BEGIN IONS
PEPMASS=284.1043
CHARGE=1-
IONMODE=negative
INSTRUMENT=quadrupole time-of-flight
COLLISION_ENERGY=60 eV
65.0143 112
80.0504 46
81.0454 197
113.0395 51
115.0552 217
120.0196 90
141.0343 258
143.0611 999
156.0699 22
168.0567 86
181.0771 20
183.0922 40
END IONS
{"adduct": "[M-H]-", "formula": "C15H15N3O3", "groups": "carboxylic acid, amide, benzene ring, pyrazole", "smiles": "O=C(O)CN(C(=O)c1cc(-c2ccccc2)[nH]n1)C1CC1"}
